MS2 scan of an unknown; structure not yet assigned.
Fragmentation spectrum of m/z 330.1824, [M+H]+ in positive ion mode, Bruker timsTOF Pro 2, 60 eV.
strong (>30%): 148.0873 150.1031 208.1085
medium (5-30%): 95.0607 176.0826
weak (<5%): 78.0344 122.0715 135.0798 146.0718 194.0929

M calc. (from [M+H]+): 330.1824 - 1.0073 = 329.1751 Da
Note: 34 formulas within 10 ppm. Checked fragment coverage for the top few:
C16H28NO4P -1.4 ppm, 100%
C11H23N9OS +1.5 ppm, 100%
C18H23N3O3 +3.6 ppm, 100%
C12H24N7O2P +6.7 ppm, 100%
Candidate C18H23N3O3 preferred (+3.6 ppm, RDBE 9); candidates such as C16H28NO4P achieve the same coverage only with more heteroatom kinds.
Annotated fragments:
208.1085 C10H14N3O2+, loss of C8H10O
194.0929 C9H12N3O2+, loss of C9H12O
176.0826 C9H10N3O+, loss of C9H14O2
150.1031 C8H12N3+, loss of C10H12O3
148.0873 C8H10N3+, loss of C10H14O3
Rough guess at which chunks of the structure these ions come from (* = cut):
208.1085 *C(C)c1nnc2n1CCC(C(=O)OC)C2
176.0826 *C(=O)C1CCn2c(nnc2C(*)C)C1
150.1031 *C1CCn2c(nnc2C(*)C)C1
148.0873 *C1CCn2c(nnc2C(*)C)C1
The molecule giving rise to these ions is COC(=O)C1CCn2c(nnc2C(C)Oc2cccc(C)c2C)C1 (C18H23N3O3).
